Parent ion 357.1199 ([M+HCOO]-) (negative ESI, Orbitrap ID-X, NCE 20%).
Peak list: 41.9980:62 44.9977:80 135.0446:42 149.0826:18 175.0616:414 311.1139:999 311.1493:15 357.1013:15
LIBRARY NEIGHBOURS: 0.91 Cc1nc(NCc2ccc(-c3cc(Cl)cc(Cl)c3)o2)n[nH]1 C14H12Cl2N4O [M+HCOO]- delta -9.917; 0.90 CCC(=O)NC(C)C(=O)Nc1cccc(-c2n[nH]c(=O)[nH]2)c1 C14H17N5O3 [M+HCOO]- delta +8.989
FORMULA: C16H16N4O3
FRAGMENTS: 311.1139 C16H15N4O3-, 135.0446 C8H7O2-, 44.9977 CHO2-, 41.9980 CNO-
NEUTRAL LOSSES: CH2O2 (formic acid from the adduct) to 311.1139
SMILES: c1c(CC(=O)N2CC(Nc3ccncn3)C2)ccc2c1OCO2
NAME: 2-(2H-1,3-benzodioxol-5-yl)-1-{3-[(pyrimidin-4-yl)amino]azetidin-1-yl}ethan-1-one
